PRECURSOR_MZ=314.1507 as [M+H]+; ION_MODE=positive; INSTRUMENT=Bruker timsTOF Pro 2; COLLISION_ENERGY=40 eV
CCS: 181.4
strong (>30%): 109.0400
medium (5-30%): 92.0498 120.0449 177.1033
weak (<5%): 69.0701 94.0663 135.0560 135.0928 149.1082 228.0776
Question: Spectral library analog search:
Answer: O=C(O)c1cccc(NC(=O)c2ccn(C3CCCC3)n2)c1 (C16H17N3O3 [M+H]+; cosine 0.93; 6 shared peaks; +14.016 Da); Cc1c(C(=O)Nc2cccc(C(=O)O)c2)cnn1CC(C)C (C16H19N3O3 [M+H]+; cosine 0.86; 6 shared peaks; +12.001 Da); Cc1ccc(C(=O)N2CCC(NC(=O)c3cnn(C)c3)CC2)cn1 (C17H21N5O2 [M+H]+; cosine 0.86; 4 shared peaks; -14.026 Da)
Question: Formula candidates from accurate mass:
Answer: C10H19N9OS (+0.3 ppm), C17H19N3O3 (+2.5 ppm), C11H21F2N3O5 (-4.8 ppm), C12H28ClN3S2 (+6.7 ppm), C10H16FN9O2 (+7.4 ppm); 34 CHNOPSFCl formulas within 10 ppm
Question: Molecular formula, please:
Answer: C17H19N3O3
Question: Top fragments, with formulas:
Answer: 177.1033 C10H13N2O+; 120.0449 C7H6NO+; 109.0400 C5H5N2O+; 92.0498 C6H6N+
Question: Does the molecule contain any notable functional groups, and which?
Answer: carboxylic acid; amide; benzene ring; pyrazole
Question: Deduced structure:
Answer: N(C(=O)c1cc(C)n(C(C)C2CC2)n1)c1cccc(C(=O)O)c1
